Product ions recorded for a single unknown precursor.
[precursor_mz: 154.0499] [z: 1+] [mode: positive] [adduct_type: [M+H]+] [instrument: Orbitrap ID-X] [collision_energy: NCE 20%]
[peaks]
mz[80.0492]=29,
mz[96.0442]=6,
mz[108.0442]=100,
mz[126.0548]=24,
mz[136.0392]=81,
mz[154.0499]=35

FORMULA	C7H7NO3
SMILES	O=C(O)Cn1ccccc1=O
